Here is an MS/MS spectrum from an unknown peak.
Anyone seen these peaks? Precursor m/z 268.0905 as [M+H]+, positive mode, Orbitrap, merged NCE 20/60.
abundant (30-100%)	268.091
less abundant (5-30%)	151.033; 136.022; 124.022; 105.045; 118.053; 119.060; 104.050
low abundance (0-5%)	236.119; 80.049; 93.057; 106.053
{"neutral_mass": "267.0830", "precursor_ion": "C15H14N3S+", "fragments": "104.050 C7H6N+; 80.049 C5H6N+", "formula": "C15H13N3S", "rdbe": "11", "class": "Aniline and substituted anilines", "groups": "aniline nitrogen; benzene ring; pyridine; thiazole", "smiles": "Cc1cccc(Nc2nc(-c3ccncc3)cs2)c1"}
